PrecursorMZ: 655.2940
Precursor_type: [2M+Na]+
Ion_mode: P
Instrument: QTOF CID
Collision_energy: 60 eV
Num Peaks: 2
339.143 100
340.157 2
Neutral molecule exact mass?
316.1535
Give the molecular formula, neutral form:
C16H20N4O3
